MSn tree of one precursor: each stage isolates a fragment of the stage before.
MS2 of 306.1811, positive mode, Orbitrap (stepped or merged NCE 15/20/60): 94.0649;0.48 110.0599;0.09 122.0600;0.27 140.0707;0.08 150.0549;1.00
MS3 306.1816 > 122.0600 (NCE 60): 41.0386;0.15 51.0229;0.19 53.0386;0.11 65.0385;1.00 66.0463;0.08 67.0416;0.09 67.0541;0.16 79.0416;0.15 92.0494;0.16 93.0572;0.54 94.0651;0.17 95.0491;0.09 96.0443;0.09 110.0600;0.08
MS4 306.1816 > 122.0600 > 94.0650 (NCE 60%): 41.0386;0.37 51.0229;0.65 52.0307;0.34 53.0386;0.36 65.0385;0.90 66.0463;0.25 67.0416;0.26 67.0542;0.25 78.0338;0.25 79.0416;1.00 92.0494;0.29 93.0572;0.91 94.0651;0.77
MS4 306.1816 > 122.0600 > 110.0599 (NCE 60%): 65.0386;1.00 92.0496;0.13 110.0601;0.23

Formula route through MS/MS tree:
C16H24N3O3+ -(C9H16N2O2)-> C7H8NO+ -(CO)-> C6H8N+
C16H24N3O3+ -(C9H16N2O2)-> C7H8NO+ -(C)-> C6H8NO+
PRECURSOR_TYPE: [M+H]+
Which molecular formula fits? C16H23N3O3
Structure, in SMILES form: C1(CC(C)C)C(=O)NCCN1C(=O)Cn1ccc(C)cc1=O
